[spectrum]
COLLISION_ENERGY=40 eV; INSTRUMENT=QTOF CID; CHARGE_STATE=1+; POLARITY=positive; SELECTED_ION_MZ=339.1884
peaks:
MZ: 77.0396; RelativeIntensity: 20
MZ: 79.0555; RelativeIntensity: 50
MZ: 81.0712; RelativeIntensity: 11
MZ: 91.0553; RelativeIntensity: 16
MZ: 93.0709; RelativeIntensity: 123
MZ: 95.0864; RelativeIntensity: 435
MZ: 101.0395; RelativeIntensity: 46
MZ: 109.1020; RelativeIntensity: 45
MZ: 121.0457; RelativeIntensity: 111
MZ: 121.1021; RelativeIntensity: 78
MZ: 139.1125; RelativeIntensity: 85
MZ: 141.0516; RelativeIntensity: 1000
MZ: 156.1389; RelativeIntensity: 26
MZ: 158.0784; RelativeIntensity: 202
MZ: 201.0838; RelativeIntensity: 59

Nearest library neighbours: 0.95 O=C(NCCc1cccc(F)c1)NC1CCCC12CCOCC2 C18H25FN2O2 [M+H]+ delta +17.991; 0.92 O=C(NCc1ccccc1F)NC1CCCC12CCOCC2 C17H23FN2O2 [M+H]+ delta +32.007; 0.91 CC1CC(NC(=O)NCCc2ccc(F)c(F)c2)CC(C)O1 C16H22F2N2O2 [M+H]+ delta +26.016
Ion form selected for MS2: [M+H]+
Formulas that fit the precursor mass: C18H24F2N2O2 (+1.6 ppm), C17H29ClF2O2 (-3.8 ppm), C13H27FN4O3S (+6.9 ppm); 35 CHNOPSFCl formulas within 10 ppm
Which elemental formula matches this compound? C18H24F2N2O2
Which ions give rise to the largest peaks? 201.0838 C9H11F2N2O+, 158.0784 C8H10F2N+, 141.0516 C8H7F2+, 139.1125 C9H15O+, 109.1020 C8H13+, 95.0864 C7H11+
Please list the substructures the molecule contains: urea, benzene ring, aryl fluoride
Enter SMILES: O=C(NCCc1cc(F)ccc1F)NC1CCCC12CCOCC2
